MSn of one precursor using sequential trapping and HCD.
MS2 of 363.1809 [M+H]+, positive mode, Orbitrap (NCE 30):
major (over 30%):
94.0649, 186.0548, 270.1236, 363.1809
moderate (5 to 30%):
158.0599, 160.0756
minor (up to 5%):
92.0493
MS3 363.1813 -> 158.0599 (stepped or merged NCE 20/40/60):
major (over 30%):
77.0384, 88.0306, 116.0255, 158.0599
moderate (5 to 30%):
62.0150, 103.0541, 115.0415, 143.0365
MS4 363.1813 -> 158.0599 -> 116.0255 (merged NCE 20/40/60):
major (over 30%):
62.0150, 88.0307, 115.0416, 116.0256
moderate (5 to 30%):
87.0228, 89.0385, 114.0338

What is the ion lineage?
C21H23N4O2+ -(C11H15N3O)-> C10H8NO+ -(C2H4N)-> C8H4O+
FORMULA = C21H22N4O2
SMILES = COc1ccc2nccc(C(=O)N3CCN(Cc4cccnc4)CC3)c2c1
